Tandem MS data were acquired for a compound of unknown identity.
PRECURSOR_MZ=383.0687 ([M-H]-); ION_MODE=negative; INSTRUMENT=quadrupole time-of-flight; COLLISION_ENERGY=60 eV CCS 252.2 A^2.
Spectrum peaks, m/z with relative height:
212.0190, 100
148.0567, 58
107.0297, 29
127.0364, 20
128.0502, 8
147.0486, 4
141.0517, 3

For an [M-H]- ion, the uncharged species has mass 383.0687 + 1.0073 = 384.0760 Da.
197 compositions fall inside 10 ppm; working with C17H15F3N2O3S (+1.1 ppm; RDBE 10).
Sub-formulas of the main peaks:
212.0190 C9H7FNO2S-, loss of C8H7F2NO
148.0567 C9H7FN-, loss of C8H7F2NO3S
128.0502 C9H6N-, loss of C8H8F3NO3S
127.0364 C7H5F2-, loss of C10H9FN2O3S
107.0297 C7H4F-, loss of C10H10F2N2O3S
Substructures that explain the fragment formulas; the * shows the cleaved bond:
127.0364 *c1cc(C)c(F)cc1F
The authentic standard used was 2,4-difluoro-N-[1-(2-fluorophenyl)-2-oxopyrrolidin-3-yl]-5-methylbenzene-1-sulfonamide, C17H15F3N2O3S, SMILES Cc1cc(S(=O)(=O)NC2CCN(c3ccccc3F)C2=O)c(F)cc1F.
